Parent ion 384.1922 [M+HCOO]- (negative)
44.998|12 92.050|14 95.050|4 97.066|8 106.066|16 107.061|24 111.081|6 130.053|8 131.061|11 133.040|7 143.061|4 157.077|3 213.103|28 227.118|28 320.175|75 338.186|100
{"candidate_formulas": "C17H29ClF3N (-0.2 ppm), C20H25N3O2 (-2.0 ppm), C13H22FN9O (+2.5 ppm), C12H27ClFN7O (-2.9 ppm), C13H30N3O5P (+5.0 ppm); 15 CHNOPSFCl formulas within 5 ppm", "formula": "C20H25N3O2", "rdbe": "10", "instrument": "Orbitrap ID-X, MSn scans merged into one pseudo-MS2", "collision_energy": "NCE 15/20/40/60 merged"}
